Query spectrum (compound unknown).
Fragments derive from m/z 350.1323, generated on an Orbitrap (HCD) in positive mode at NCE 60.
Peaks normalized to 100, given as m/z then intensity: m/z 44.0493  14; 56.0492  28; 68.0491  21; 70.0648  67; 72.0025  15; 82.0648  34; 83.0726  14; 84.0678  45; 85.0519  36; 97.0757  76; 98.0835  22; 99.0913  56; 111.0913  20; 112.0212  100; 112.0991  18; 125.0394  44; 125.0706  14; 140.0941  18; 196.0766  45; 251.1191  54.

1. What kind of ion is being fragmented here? [M+H]+
2. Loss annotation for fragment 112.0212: C12H15FN2O2
3. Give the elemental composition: C17H20FN3O2S
4. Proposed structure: Cc1csc(CN2CCN(C(=O)COc3ccccc3F)CC2)n1
